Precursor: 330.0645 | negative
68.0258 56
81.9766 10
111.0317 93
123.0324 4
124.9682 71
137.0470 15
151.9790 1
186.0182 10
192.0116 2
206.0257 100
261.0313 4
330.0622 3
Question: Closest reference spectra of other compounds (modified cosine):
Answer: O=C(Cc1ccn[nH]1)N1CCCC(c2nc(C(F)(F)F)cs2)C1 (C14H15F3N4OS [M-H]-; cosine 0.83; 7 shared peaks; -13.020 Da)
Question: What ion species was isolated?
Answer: [M-H]-
Question: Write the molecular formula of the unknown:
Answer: C12H12F3N5OS
Question: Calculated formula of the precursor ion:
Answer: C12H11F3N5OS-
Question: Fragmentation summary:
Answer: 206.0257 C8H7F3NS-; 111.0317 C3H3N4O-; 68.0258 C2H2N3-
Question: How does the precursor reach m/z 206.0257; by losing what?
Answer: C4H4N4O
Question: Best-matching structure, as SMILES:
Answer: c1(C(F)(F)F)csc(C2CCCN(C(=O)c3c[nH]nn3)C2)n1
Question: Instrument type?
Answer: Bruker timsTOF Pro 2
Question: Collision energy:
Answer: 40 eV
Question: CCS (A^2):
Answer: 172.0
